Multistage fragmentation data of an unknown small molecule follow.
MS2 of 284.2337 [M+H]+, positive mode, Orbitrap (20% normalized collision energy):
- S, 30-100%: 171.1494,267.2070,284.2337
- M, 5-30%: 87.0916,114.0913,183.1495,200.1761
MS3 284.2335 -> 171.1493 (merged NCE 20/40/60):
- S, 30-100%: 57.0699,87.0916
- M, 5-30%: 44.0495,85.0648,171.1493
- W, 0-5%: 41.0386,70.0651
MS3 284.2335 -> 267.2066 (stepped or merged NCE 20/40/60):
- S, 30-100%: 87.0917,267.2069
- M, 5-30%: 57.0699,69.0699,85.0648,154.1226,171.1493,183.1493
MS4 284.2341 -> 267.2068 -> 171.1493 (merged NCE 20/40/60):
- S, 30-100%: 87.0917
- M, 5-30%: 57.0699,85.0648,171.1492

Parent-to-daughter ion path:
C15H30N3O2+ -(C6H11NO)-> C9H19N2O+
C15H30N3O2+ -(H3N)-> C15H27N2O2+ -(C6H8O)-> C9H19N2O+
Q: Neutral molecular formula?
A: C15H29N3O2
Q: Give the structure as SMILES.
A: CC(C)CC(=O)N1CCN(C(=O)CCCCCN)CC1
